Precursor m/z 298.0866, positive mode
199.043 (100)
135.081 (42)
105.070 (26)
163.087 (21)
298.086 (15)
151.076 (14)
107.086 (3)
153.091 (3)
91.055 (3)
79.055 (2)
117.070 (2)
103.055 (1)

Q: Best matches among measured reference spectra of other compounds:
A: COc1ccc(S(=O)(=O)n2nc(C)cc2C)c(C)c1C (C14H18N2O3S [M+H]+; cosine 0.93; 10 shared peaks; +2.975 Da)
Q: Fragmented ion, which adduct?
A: [M+H]+
Q: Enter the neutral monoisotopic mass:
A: 297.0783
Q: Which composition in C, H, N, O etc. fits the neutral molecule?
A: C12H15N3O4S
Q: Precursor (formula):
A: C12H16N3O4S+
Q: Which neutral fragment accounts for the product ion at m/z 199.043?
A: C3H5N3O
Q: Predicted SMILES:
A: COc1c(C)cc(S(=O)(=O)Nc2nnc(C)o2)cc1C
Q: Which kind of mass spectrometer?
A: Bruker timsTOF Pro 2
Q: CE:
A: 20 eV
Q: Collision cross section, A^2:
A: 168.4
